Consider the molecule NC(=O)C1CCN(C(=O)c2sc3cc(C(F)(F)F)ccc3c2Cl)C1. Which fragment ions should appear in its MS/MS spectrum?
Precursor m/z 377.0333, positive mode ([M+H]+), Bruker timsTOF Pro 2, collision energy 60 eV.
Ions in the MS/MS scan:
<mz_array>190.9878 199.9913 214.9537 234.9596 262.9545</mz_array>
<intensity_array>27 19 2 100 53</intensity_array>
Collision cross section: 177.3
